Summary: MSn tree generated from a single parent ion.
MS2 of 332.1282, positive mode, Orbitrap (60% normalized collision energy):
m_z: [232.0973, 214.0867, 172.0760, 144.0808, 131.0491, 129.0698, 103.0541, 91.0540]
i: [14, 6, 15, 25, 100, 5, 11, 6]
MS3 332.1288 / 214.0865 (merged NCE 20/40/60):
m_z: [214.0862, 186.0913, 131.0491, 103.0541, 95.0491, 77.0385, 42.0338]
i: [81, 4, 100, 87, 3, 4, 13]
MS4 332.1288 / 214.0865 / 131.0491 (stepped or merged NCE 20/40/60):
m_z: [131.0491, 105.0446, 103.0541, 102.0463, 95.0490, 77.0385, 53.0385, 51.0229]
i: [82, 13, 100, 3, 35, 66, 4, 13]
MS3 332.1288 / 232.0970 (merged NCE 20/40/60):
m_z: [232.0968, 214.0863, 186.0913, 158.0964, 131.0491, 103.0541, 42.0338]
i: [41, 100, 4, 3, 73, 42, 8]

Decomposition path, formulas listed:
C21H18NO3+, minus C8H6O gives C13H12NO2+, minus C4H5NO gives C9H7O+
{"adduct": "[M+H]+", "formula": "C21H17NO3", "smiles": "O=C1CC(c2ccccc2)Cc2[nH]c(=O)c(-c3ccccc3)c(O)c21"}
